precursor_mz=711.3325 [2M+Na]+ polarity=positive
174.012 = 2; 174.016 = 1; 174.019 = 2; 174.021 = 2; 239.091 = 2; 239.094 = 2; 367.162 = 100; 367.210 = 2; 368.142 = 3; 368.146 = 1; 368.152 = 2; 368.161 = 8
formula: C17H23F3N2O2
smiles: O=C(NCC(CO)CC1CCCCC1)c1ccc(C(F)(F)F)nc1
name: N-[2-(cyclohexylmethyl)-3-hydroxypropyl]-6-(trifluoromethyl)pyridine-3-carboxamide
instrument: Bruker timsTOF Pro 2
collision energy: 60 eV
ccs: 271.0
